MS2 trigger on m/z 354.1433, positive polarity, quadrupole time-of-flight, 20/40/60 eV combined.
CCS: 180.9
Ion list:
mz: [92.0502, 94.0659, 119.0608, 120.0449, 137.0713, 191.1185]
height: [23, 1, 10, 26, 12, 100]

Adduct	[M+H]+
Neutral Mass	353.1351
Fragments	137.0713 C7H9N2O+, 120.0449 C7H6NO+, 119.0608 C7H7N2+
Formula	C17H18F3N3O2
Smiles	Cc1ncccc1C(=O)NC(C)(C)COc1ccc(C(F)(F)F)cn1
